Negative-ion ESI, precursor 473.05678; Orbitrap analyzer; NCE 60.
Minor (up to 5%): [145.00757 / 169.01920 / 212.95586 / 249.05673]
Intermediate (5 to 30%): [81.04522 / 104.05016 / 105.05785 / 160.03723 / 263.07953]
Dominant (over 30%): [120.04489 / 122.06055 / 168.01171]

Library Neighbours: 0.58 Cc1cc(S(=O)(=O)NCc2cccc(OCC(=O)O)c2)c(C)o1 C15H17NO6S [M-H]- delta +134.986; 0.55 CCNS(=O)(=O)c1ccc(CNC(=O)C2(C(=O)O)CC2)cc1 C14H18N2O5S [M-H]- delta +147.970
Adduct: [M-H]-
Neutral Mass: 474.0643
Candidate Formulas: C18H17F3N4O4S2 (-0.6 ppm), C14H14ClF2N10O3P (-0.8 ppm), C14H14F4N4O10 (-1.2 ppm), C21H22ClF2O4PS (+1.6 ppm), C17H15F4N6O2PS (-2.2 ppm); 249 CHNOPSFCl formulas within 5 ppm
Formula: C18H17F3N4O4S2
Fragments: 160.03723 C7H5F3N-, 104.05016 C7H6N-, 81.04522 C4H5N2-
Rdbe: 11
Smiles: c1(C(F)(F)F)cccc(NS(=O)(=O)c2cc(NS(=O)(=O)c3ccn(C)n3)ccc2C)c1
